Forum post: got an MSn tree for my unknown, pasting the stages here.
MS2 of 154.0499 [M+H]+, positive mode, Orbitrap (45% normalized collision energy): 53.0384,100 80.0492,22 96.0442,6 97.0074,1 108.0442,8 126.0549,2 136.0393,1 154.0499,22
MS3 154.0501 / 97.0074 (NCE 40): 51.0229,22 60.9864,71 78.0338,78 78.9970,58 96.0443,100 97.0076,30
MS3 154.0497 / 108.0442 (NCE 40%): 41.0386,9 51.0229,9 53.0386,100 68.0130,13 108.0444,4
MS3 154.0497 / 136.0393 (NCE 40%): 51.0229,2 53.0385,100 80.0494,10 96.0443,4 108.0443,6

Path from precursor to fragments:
C7H8NO3+, minus CH2O2 gives C6H6NO+
C7H8NO3+, minus H2O gives C7H6NO2+
1. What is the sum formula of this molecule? C7H7NO3
2. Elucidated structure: O=C(O)c1coc(C2CC2)n1
3. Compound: 2-cyclopropyl-1,3-oxazole-4-carboxylic acid
